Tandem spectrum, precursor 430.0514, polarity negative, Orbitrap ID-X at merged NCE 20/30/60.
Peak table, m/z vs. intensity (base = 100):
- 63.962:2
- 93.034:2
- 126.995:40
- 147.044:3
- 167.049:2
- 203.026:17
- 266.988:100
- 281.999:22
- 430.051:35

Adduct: [M-H]-
Candidate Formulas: C21H18ClNO5S (-1.7 ppm), C10H14ClF3N9O3P (-2.6 ppm), C17H19ClF5NS2 (+4.4 ppm), C23H6FN7O2 (+4.6 ppm), C14H21Cl2F5NO2P (-4.7 ppm); 147 CHNOPSFCl formulas within 5 ppm
Formula: C21H18ClNO5S
Fragments: 281.999 C12H9ClNO3S-; 266.988 C12H8ClO3S-; 203.026 C12H8ClO-; 126.995 C6H4ClO-
Groups: carboxylic acid; sulfonamide; benzene ring; aryl chloride
Smiles: O=C(O)C(Cc1ccccc1)NS(=O)(=O)c1ccc(Oc2ccccc2Cl)cc1
